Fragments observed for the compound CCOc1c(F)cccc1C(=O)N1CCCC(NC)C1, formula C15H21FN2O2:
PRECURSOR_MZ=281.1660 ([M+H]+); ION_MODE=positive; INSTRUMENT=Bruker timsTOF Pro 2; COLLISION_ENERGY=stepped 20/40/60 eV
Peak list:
strong (>30%): 139.020 167.051 250.125 281.167
medium (5-30%): 83.030 111.025 139.056 149.041
weak (<5%): 84.081 91.055 109.046 111.061
